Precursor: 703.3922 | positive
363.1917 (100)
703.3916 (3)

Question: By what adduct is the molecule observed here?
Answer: [2M+Na]+
Question: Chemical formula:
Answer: C18H24N6O
Question: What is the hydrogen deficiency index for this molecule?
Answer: 10
Question: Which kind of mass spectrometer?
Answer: Bruker timsTOF Pro 2
Question: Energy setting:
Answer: 20/40/60 eV combined
Question: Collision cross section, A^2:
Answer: 282.9
